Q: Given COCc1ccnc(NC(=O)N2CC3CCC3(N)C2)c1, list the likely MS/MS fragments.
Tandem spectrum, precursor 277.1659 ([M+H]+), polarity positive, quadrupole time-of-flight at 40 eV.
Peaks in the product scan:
<mz>77.040 79.055 92.050 96.082 97.041 122.061 134.048 165.067</mz>
<intensity>4 6 3 7 7 32 16 100</intensity>
